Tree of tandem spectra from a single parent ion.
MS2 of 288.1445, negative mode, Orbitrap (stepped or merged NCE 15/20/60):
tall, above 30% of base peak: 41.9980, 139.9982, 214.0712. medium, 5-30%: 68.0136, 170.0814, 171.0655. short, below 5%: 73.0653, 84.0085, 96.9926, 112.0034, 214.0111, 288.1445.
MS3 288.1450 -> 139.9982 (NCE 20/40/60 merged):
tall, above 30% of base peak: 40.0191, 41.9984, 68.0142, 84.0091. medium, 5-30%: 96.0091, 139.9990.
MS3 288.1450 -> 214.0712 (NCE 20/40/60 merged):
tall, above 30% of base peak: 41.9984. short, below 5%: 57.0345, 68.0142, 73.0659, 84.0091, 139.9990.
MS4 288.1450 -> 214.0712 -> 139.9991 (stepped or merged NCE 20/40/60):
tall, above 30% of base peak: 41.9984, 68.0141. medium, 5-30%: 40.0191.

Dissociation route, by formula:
C13H22NO6- -(C8H20O2)-> C5H2NO4-
C13H22NO6- -(C4H10O)-> C9H12NO5- -(C4H10O)-> C5H2NO4-
Adduct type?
[M-H]-
Top-ranked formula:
C13H23NO6
Structure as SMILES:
C(=O)(O)CC(NC(=O)OC(C)(C)C)C(=O)OC(C)(C)C
Known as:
Boc-d-asp-otbu
